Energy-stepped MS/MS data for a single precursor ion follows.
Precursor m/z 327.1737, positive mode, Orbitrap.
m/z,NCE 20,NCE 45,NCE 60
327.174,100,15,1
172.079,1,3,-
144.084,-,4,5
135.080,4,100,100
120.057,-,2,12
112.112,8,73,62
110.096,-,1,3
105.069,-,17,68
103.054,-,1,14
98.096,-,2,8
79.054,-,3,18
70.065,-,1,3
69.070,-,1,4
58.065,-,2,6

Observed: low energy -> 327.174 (C16H27N2O3S+) base peak; high energy -> 135.080 (C9H11O+) base peak.
- Identify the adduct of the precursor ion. [M+H]+
- Main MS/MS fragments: 135.080 C9H11O+, 120.057 C8H8O+, 112.112 C7H14N+, 105.069 C8H9+, 103.054 C8H7+, 79.054 C6H7+
- From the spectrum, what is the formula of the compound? C16H26N2O3S
- SMILES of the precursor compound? O=S(=O)(CCc1ccc(OC)cc1)NCC1CCN(C)CC1
